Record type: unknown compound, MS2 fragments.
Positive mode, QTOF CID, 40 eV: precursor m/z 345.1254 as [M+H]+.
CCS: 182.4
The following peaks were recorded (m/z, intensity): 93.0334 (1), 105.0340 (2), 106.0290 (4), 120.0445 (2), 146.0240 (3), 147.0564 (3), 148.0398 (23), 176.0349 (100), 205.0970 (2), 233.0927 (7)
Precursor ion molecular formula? C18H18FN2O4+
Give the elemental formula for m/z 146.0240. C8H4NO2+
Notable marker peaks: 105.0340 = benzoyl
Neutral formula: C18H17FN2O4
Equivalents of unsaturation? 11
Can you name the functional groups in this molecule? amide; lactam; benzene ring; aryl fluoride
SMILES: c12c(cccc1C(=O)NC(C)COc1cccc(F)c1)NC(=O)CO2
